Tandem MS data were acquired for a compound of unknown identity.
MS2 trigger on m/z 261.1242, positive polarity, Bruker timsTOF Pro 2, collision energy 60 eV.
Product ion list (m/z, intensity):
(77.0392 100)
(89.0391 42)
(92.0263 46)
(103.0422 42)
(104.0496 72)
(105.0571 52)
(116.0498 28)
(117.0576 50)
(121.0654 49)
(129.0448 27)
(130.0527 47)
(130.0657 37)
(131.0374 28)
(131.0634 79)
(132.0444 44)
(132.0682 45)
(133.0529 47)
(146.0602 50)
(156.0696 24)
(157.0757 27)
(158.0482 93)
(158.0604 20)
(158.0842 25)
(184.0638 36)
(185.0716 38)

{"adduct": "[M+H]+", "formula": "C14H16N2O3", "smiles": "c1cc(OC)ccc1-n1ncc(C(=O)O)c1C(C)C", "name": "1-(4-methoxyphenyl)-5-(propan-2-yl)-1H-pyrazole-4-carboxylic acid"}
